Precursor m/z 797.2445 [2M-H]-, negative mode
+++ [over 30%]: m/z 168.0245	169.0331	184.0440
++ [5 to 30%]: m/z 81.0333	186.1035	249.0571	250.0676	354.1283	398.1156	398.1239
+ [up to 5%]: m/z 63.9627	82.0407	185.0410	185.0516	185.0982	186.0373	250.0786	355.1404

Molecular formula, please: C20H21N3O4S
What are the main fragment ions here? 354.1283 C19H20N3O2S-, 186.1035 C11H12N3-, 184.0440 C8H10NO2S-, 169.0331 C8H9O2S-
Proposed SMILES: Cc1cc(S(=O)(=O)Nc2ccn(C(C)c3ccccc3)n2)cc(C(=O)O)c1C
MS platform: Bruker timsTOF Pro 2
Collision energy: 60 eV
CCS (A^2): 262.7
